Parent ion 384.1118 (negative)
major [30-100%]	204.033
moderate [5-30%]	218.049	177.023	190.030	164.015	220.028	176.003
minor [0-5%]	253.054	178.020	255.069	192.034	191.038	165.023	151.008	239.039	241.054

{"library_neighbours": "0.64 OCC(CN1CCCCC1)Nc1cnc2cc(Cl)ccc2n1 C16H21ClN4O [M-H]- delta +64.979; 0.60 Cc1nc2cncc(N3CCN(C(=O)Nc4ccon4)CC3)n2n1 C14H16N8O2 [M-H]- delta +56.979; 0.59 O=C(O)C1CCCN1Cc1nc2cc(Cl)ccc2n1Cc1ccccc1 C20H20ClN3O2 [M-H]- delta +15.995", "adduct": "[M-H]-", "formula": "C20H20ClN3O3", "precursor_ion": "C20H19ClN3O3-", "fragments": "255.069 C15H12ClN2-; 253.054 C15H10ClN2-; 220.028 C10H7ClN3O-; 218.049 C11H9ClN3-; 204.033 C10H7ClN3-; 178.020 C8H5ClN3-; 177.023 C9H6ClN2-; 176.003 C8H3ClN3-", "groups": "carboxylic acid, tertiary amine, benzene ring, morpholine, imidazole, aryl chloride", "smiles": "C1CN(Cc2nc3cc(Cl)ccc3n2Cc2ccccc2)C(C(=O)O)CO1", "name": "4-[(1-benzyl-5-chloro-1H-1,3-benzodiazol-2-yl)methyl]morpholine-3-carboxylic acid", "instrument": "Bruker timsTOF Pro 2", "collision_energy": "40 eV", "ccs": "191.1"}
